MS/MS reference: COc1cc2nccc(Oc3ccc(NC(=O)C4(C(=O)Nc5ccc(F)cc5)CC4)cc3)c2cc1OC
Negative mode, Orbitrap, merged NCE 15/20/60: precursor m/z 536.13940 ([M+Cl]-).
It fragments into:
strong (>30%): 500.16094 [C28H23FN3O5-]
medium (5-30%): 110.04082 [C6H5FN-] 178.06686 [C10H9FNO-] 280.08456 295.10815 [C17H15N2O3-]
weak (<5%): 174.05478 305.09140 307.07257 [C17H11N2O4-]
